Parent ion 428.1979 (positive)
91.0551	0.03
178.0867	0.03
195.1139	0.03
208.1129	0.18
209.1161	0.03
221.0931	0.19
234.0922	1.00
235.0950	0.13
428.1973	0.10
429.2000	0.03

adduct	[M+H]+
formula	C26H25N3O3
diagnostic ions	91.0551 = benzyl/tropylium
smiles	O=C(NC1CCN(C(=O)c2ccco2)CC1)c1cc2ccccc2n1Cc1ccccc1
instrument	Bruker timsTOF Pro 2
collision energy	20 eV
ccs	198.7
